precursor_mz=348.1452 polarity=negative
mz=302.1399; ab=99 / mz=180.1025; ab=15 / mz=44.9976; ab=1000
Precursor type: [M+HCOO]-
Candidate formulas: C17H21NO4 (-0.2 ppm), C9H23ClFN5O3 (-1.1 ppm), C11H22N5O3P (+3.2 ppm), C12H21F4NO3 (+4.1 ppm); 14 CHNOPSFCl formulas within 5 ppm
What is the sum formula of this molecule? C17H21NO4
Ion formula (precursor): C18H22NO6-
MS2 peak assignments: 302.1399 C17H20NO4-; 44.9976 CHO2-
What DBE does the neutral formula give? 8
In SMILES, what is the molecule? CC(O)(CNC(=O)C1CC=CCC1)c1ccc2c(c1)OCO2
Identify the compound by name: N-(2-(benzo[d][1,3]dioxol-5-yl)-2-hydroxypropyl)cyclohex-3-enecarboxamide
Instrument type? Orbitrap ID-X
Collision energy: NCE 20
